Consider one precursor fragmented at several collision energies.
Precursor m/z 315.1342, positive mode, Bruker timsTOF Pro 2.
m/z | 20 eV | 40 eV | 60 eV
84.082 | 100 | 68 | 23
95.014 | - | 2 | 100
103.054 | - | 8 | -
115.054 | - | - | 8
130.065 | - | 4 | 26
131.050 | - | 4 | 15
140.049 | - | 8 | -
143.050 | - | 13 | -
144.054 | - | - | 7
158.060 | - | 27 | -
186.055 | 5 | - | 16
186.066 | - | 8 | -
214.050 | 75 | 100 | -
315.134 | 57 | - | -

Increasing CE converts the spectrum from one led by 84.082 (C5H10N+) to one led by 95.014 (C5H3O2+).
Q: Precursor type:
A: [M+H]+
Q: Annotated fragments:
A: 214.050 C12H8NO3+; 186.055 C11H8NO2+; 158.060 C10H8NO+; 143.050 C10H7O+; 131.050 C9H7O+; 130.065 C9H8N+; 95.014 C5H3O2+; 84.082 C5H10N+
Q: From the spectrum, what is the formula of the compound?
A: C17H18N2O4
Q: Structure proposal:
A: O=C(OCC1CCCN1)c1cccc(NC(=O)c2ccco2)c1
